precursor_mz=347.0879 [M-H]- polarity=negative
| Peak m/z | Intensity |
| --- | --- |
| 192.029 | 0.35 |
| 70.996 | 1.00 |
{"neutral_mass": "348.0944", "formula": "C17H17FN2O3S", "rdbe": "10", "smiles": "Cc1nc(-c2ccc(F)cc2)sc1C(=O)N1CCCC(C(=O)O)C1", "instrument": "Bruker timsTOF Pro 2", "collision_energy": "40 eV", "ccs": "186.5"}
